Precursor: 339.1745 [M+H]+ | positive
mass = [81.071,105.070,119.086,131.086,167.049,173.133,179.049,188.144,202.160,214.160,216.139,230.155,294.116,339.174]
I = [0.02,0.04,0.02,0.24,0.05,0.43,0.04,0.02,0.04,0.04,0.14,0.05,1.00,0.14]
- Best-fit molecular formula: C17H26N2O3S
- PRECURSOR_FORMULA: C17H27N2O3S+
- What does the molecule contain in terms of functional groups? amide; sulfonamide; benzene ring; pyrrolidine
- Deduced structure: CCC1C(c2ccc(C)cc2)CCN1C(=O)CS(=O)(=O)N(C)C
- Instrument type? Bruker timsTOF Pro 2
- CE: 20 eV
- CCS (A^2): 182.8
